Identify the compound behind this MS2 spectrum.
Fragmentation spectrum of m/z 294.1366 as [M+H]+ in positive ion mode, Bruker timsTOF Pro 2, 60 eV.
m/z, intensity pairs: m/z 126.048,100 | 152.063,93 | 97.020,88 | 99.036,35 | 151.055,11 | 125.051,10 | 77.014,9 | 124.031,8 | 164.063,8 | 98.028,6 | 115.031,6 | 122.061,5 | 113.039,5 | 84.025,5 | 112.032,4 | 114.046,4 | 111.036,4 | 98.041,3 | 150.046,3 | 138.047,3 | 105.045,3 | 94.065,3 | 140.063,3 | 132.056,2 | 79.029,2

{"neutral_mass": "293.1288", "precursor_ion": "C13H17FN5O2+", "formula": "C13H16FN5O2", "groups": "amide; lactam; aniline nitrogen; pyrimidine; aryl fluoride", "smiles": "CNC(=O)C1CC(=O)N(C2CN(c3ncc(F)cn3)C2)C1"}
